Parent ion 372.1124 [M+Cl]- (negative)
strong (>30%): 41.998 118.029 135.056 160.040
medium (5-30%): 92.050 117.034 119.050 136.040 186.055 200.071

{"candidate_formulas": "C12H19N9OS (-1.0 ppm), C19H19N3O3 (+1.1 ppm), C15H23F3NO2P (+3.4 ppm), C16H26ClF2NS (-3.7 ppm); 26 CHNOPSFCl formulas within 5 ppm", "formula": "C19H19N3O3", "fragments": "200.071 C12H10NO2-; 186.055 C11H8NO2-; 118.029 C7H4NO-; 92.050 C6H6N-; 41.998 CNO-", "rdbe": "12", "groups": "amide; benzene ring; pyridine", "smiles": "Cc1ccc(C(=O)NCCCNc2cc(=O)oc3ccccc23)cn1", "instrument": "Orbitrap ID-X", "collision_energy": "60% (normalized)"}
